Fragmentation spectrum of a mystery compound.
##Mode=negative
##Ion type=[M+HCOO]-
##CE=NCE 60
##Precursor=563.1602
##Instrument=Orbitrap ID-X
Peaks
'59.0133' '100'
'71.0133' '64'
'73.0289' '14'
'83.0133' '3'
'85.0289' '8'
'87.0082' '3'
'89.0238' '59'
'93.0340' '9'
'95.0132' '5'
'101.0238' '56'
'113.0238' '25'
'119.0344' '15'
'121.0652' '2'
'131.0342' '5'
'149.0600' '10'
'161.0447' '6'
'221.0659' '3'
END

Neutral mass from [M+HCOO]-: 563.1602 - 44.9982 = 518.1620 Da.
5 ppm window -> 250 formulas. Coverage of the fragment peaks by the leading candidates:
C15H27FN6O13 0.0 ppm, 100%
C21H33F3O7S2 0.0 ppm, 100%
C19H22N10O8 -0.4 ppm, 100%
C22H30O14 -3.0 ppm, 100%
Candidate C22H30O14 preferred (-3.0 ppm, RDBE 8); candidates such as C19H22N10O8 achieve the same coverage only with more heteroatom kinds.
Product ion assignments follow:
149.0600 C9H9O2-, loss of C14H22O14
119.0344 C4H7O4-, loss of C19H24O12
113.0238 C5H5O3-, loss of C18H26O13; hexuronic-acid or hexose ring fragment
101.0238 C4H5O3-, loss of C19H26O13
93.0340 C6H5O-, loss of C17H26O15
89.0238 C3H5O3-, loss of C20H26O13
73.0289 C3H5O2-, loss of C20H26O14
71.0133 C3H3O2-, loss of C20H28O14
59.0133 C2H3O2-, loss of C21H28O14; acetate or sugar cross-ring ion
Pathway, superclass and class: Terpenoids / Monoterpenoids
It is 6'-O-beta-D-Glucosylgentiopicroside, C22H30O14; SMILES string C=CC1C2=CCOC(=O)C2=COC1OC1OC(COC2OC(CO)C(O)C(O)C2O)C(O)C(O)C1O.
